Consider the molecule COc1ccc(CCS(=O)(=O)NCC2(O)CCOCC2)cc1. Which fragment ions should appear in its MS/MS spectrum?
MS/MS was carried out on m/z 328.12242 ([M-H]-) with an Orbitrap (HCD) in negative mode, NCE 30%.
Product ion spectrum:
72.04494, 5 [C3H6NO-] / 75.98563, 44 [CH2NOS-] / 130.08659, 100 [C6H12NO2-] / 174.07631, 2 /
176.03783, 6 [C6H10NO3S-] / 194.04834, 20 [C6H12NO4S-]
